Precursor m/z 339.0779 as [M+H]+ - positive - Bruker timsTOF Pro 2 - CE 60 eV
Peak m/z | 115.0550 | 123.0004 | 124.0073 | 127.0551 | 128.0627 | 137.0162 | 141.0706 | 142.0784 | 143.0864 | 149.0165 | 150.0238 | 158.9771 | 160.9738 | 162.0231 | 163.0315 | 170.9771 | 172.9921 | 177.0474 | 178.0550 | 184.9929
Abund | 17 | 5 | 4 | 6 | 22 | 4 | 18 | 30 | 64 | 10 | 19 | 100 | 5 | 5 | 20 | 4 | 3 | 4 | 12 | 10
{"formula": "C15H16Cl2N4O", "smiles": "Cn1nncc1C(=O)N1CCC(c2c(Cl)cccc2Cl)CC1"}
